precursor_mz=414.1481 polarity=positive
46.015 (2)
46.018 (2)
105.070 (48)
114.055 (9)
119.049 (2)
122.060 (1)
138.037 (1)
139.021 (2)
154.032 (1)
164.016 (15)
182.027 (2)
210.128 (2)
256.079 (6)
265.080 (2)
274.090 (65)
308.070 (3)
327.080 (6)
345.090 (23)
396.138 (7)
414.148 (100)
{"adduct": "[M+H]+", "candidate_formulas": "C21H23N3O4S (-0.3 ppm), C20H25ClFNO5 (+0.7 ppm), C24H19F4NO (+1.3 ppm), C16H26F3N3O2S2 (-2.5 ppm), C10H26ClF2N7O4S (-3.7 ppm); 85 CHNOPSFCl formulas within 5 ppm", "formula": "C21H23N3O4S", "fragments": "396.138 C21H22N3O3S+, 327.080 C17H15N2O3S+, 308.070 C13H14N3O4S+, 274.090 C15H16NO2S+, 256.079 C15H14NOS+, 164.016 C8H6NOS+, 114.055 C5H8NO2+, 105.070 C8H9+", "smiles": "Cc1cccc(CN2N=C(C(=O)N3CCOCC3)S(=O)(=O)c3ccc(C)cc32)c1", "instrument": "Orbitrap ID-X", "collision_energy": "20% (normalized)"}
